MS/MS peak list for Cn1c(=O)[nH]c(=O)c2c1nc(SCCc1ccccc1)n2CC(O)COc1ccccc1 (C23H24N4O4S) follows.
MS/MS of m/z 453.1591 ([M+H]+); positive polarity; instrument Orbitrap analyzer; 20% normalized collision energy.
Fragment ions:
453.1582 [100] (C23H25N4O4S+)
435.1479 [6] (C23H23N4O3S+)
359.1165 [15] (C17H19N4O3S+)
341.1060 [7] (C17H17N4O2S+)
303.0910 [6] (C14H15N4O2S+)
255.0543 [4] (C9H11N4O3S+)
133.0644 [8] (C9H9O+)
105.0695 [31] (C8H9+)
